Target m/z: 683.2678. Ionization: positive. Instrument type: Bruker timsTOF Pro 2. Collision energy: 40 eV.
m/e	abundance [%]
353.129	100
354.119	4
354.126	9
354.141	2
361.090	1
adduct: [2M+Na]+
neutral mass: 330.1380
formula: C18H19FN2O3
